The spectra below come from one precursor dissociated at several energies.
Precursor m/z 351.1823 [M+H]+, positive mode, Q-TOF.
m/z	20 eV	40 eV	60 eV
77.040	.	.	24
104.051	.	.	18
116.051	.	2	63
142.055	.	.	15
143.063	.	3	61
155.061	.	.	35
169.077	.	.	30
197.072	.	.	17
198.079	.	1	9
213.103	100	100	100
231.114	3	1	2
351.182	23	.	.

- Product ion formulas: 213.103 C13H13N2O+; 197.072 C12H9N2O+; 169.077 C11H9N2+; 155.061 C10H7N2+; 143.063 C9H7N2+; 142.055 C9H6N2+; 77.040 C6H5+
- Composition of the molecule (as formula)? C20H22N4O2
- SMILES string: COc1ccc(N(C)C(=O)c2cc(C(C)C)n(-c3ccccc3)n2)cn1
- Name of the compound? N-(6-methoxypyridin-3-yl)-N-methyl-1-phenyl-5-(propan-2-yl)-1H-pyrazole-3-carboxamide
